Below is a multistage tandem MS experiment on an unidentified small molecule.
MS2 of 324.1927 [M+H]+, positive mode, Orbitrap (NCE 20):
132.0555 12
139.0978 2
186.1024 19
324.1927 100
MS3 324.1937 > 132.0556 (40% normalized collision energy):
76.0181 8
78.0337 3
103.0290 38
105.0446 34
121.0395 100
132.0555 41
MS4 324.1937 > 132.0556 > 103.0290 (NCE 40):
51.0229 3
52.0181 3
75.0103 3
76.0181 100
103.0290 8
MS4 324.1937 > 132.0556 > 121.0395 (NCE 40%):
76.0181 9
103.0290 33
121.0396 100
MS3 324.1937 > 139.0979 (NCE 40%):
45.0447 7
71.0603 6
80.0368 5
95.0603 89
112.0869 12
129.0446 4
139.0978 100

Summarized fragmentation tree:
C17H22N7+ -(C10H16N4)-> C7H6N3+ -(CH3N)-> C6H3N2+
C17H22N7+ -(C11H11N3)-> C6H11N4+
1. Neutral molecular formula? C17H21N7
2. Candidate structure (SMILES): CN(C)c1cc(NC2CCN(c3cc(C#N)ccn3)CC2)ncn1
